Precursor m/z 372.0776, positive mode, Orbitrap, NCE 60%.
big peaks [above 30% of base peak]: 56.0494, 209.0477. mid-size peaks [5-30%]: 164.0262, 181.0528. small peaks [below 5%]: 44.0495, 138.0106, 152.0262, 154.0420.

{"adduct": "[M+H]+", "formula": "C15H18ClN3O4S", "rdbe": "8", "smiles": "O=C(CN1CCN(c2cccc(Cl)c2)C1=O)NC1CCS(=O)(=O)C1"}
